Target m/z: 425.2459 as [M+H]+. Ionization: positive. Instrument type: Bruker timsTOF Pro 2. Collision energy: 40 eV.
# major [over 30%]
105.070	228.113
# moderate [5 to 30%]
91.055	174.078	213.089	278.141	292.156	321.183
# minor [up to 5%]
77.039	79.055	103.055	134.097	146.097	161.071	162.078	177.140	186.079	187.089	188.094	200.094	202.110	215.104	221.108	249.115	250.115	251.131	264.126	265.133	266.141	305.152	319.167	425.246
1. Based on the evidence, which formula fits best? C26H28N6
2. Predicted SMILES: Cc1ccccc1Cn1c(-c2ccccn2)nnc1N1CCN(Cc2ccccc2)CC1
